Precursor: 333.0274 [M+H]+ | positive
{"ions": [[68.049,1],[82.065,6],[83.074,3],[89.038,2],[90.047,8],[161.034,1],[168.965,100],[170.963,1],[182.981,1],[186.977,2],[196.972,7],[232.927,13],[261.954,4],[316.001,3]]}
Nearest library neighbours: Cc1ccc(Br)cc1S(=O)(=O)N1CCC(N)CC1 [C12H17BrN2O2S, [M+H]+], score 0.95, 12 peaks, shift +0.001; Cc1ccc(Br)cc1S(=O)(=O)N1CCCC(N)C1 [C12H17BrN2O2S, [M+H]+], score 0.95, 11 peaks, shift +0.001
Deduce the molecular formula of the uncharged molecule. C12H17BrN2O2S
Best-matching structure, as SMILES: c1c(Br)ccc(C)c1S(=O)(=O)N1CCC(CN)C1
Compound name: 1-[1-(5-bromo-2-methylbenzenesulfonyl)pyrrolidin-3-yl]methanamine
MS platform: Bruker timsTOF Pro 2
Collision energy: 40 eV
CCS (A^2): 169.8
